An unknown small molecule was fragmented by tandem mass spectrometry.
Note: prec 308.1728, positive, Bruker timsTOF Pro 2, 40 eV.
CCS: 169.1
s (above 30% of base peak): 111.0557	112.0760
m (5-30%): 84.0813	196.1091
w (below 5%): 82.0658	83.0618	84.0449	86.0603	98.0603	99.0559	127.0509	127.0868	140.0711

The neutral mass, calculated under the [M+H]+ assumption, is 308.1728 - 1.0073 = 307.1655 Da.
Tolerance 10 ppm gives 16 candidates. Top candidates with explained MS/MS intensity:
C11H22FN5O4 -0.2 ppm, 100%
C12H26N3O4P -1.9 ppm, 100%
C14H21N5O3 +3.5 ppm, 100%
Equal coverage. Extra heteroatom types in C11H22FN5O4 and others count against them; C14H21N5O3 stands (+3.5 ppm, RDBE 7).
Taking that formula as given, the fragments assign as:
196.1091 C9H14N3O2+, loss of C5H8N2O
112.0760 C6H10NO+, loss of C8H12N4O2
111.0557 C5H7N2O+, loss of C9H15N3O2
99.0559 C4H7N2O+, loss of C10H15N3O2
84.0813 C5H10N+, loss of C9H12N4O3
Proposed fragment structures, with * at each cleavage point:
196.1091 *CN1CC(C)OC(c2nnc(C)o2)C1
112.0760 *CN1CC(*)OC(C)C1
111.0557 *c1noc(CCC)n1
Which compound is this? (2R,6R)-2-methyl-6-(5-methyl-1,3,4-oxadiazol-2-yl)-4-[(5-propyl-1,2,4-oxadiazol-3-yl)methyl]morpholine, C14H21N5O3, SMILES O1C(C)CN(Cc2noc(CCC)n2)CC1c1nnc(C)o1.
